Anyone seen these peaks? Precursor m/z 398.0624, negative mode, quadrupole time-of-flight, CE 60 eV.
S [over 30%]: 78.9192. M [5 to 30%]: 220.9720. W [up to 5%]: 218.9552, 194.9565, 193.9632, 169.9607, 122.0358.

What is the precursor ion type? [M-H]-. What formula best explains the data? C18H18BrN5O. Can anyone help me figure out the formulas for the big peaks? 220.9720 C9H6BrN2-, 218.9552 C9H4BrN2-, 78.9192 Br-. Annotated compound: 1-(4-bromophenyl)-N-[1-(cyclopropylmethyl)-4-methyl-1H-pyrazol-5-yl]-1H-imidazole-4-carboxamide. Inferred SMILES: Cc1cnn(CC2CC2)c1NC(=O)c1cn(-c2ccc(Br)cc2)cn1.
